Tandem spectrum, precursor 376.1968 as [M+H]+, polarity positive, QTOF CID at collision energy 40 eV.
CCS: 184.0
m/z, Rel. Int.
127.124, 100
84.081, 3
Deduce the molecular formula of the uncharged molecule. C16H24F3N5O2. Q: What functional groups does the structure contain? amide, secondary amine, tertiary amine, piperazine, pyrrolidine, trifluoromethyl. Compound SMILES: C1CC(c2nc(C)no2)(C(F)(F)F)CN1C(=O)C(C)(C)N1CCNCC1.
